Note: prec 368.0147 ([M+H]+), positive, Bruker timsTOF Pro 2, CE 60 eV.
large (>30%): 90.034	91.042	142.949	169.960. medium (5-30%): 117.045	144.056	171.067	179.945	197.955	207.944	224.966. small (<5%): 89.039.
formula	C16H10BrN5O
smiles	Brc1ccc2ncnc(Oc3ccc(-n4cncn4)cc3)c2c1
name	6-bromo-4-[4-(1H-1,2,4-triazol-1-yl)phenoxy]quinazoline
